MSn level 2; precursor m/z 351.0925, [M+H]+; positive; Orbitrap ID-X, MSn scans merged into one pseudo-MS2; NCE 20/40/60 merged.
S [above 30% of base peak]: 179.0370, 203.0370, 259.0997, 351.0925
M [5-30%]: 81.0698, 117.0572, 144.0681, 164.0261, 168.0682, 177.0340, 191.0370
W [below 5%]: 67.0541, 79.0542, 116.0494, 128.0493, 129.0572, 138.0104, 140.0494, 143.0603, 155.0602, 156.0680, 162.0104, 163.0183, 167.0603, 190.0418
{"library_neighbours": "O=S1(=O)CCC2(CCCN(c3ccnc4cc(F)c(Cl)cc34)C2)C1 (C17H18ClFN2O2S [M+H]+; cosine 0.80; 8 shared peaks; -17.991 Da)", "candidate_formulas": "C9H23ClN4O4S2 (+0.9 ppm), C23H11FN2O (-0.9 ppm), C17H19ClN2O2S (-1.0 ppm), C12H16F2N4O4S (-2.3 ppm), C9H18Cl2F2N6O2 (+4.5 ppm); 56 CHNOPSFCl formulas within 5 ppm", "formula": "C17H19ClN2O2S", "fragments": "259.0997 C15H16ClN2+, 203.0370 C11H8ClN2+, 191.0370 C10H8ClN2+, 179.0370 C9H8ClN2+, 168.0682 C11H8N2+, 164.0261 C9H7ClN+, 144.0681 C9H8N2+, 81.0698 C6H9+", "smiles": "O=S1(=O)CCC2(CCCN(c3ccnc4cc(Cl)ccc34)C2)C1"}
